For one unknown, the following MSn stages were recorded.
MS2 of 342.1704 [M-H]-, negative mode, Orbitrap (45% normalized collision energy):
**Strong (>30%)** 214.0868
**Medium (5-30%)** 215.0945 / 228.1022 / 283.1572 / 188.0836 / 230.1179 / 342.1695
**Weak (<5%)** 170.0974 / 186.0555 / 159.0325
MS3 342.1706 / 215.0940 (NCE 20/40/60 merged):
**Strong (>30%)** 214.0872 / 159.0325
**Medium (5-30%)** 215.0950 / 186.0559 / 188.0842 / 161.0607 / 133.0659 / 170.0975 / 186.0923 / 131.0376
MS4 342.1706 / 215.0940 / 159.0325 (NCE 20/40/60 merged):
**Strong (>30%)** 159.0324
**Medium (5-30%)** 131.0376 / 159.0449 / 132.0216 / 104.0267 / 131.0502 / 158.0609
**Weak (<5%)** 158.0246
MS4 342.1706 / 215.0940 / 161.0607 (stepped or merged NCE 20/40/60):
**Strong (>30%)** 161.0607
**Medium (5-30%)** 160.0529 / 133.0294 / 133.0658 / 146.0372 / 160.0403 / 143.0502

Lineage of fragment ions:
C20H24NO4-, minus C7H11O2 gives C13H13NO2-, minus C4H8 gives C9H5NO2-
C20H24NO4-, minus C7H11O2 gives C13H13NO2-, minus C3H4N gives C10H9O2-
Composition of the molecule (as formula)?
C20H25NO4
Into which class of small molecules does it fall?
Benzenoids > Phenol ethers > Anisoles
What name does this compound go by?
Cilomilast
Propose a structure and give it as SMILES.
COc1ccc(C2(C#N)CCC(C(=O)O)CC2)cc1OC1CCCC1
